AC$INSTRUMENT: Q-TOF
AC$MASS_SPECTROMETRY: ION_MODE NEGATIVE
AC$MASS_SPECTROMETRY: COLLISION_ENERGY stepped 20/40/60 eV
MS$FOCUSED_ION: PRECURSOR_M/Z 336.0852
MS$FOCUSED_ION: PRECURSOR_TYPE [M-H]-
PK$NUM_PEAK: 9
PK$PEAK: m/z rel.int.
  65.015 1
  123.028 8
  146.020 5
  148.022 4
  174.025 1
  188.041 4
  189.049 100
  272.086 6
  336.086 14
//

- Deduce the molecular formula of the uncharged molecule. C15H19N3O2S2
- Which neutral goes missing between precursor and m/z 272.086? CH4OS
- Structure, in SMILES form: Cc1nc(NC(=O)NC(C)CS(C)=O)sc1-c1ccccc1
